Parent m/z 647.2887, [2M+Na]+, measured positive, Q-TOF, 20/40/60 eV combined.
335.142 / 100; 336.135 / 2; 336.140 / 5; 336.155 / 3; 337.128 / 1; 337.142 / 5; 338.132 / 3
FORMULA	C15H24N2O3S
